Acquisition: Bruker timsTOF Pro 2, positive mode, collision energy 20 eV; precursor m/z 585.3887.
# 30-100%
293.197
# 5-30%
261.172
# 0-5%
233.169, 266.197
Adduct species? [2M+H]+
What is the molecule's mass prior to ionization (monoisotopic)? 292.1899
Suggest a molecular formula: C15H24N4O2
Main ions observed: 293.197 C15H25N4O2+, 261.172 C14H21N4O+
What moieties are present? amide; methoxy
Report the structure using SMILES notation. C1CC(C)(OC)CCCN1C(=O)C1CCc2[nH]nnc2C1
